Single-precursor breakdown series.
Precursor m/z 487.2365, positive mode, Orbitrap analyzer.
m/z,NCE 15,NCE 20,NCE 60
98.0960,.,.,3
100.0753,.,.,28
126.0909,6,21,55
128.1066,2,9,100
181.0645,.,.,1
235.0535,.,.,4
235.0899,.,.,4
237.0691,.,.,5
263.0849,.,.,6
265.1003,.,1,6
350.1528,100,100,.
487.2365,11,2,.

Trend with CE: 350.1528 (C17H24N3O3S+) dominant early, 128.1066 (C7H14NO+) dominant late.
Adduct: [M+H]+
Formula: C25H34N4O4S
Smiles: COc1ccc(C)cc1NC(=O)CSc1nc(=O)n(CCCN2CCOCC2)c2c1CCCC2
